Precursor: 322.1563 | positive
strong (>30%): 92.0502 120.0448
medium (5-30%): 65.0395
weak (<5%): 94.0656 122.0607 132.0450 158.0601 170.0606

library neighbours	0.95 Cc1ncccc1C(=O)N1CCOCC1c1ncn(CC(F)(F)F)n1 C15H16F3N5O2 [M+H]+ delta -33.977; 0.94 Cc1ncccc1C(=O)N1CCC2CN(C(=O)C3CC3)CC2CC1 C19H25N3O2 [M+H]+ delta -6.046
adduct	[M+H]+
formula	C19H19N3O2
fragments	122.0607 C7H8NO+; 120.0448 C7H6NO+; 94.0656 C6H8N+; 92.0502 C6H6N+; 65.0395 C5H5+
smiles	Cc1ccc(C(=O)N2CCCCC2c2nc3ccccc3o2)cn1
instrument	Bruker timsTOF Pro 2
collision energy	60 eV
